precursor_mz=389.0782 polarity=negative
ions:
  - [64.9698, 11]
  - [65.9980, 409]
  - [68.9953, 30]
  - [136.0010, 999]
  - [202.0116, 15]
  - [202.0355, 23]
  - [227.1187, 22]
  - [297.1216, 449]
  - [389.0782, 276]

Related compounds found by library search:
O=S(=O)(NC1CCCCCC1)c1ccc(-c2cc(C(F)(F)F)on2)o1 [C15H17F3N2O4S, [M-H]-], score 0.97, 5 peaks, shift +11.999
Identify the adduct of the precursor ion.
[M-H]-
Write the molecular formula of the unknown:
C16H17F3N2O4S
Identify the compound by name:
N-[2-(CYCLOHEX-1-EN-1-YL)ETHYL]-5-[5-(TRIFLUOROMETHYL)-1,2-OXAZOL-3-YL]FURAN-2-SULFONAMIDE
Suggested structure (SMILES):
O=S(=O)(NCCC1=CCCCC1)c1ccc(-c2cc(C(F)(F)F)on2)o1
Instrument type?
Orbitrap ID-X
Which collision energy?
stepped or merged NCE 20/30/60
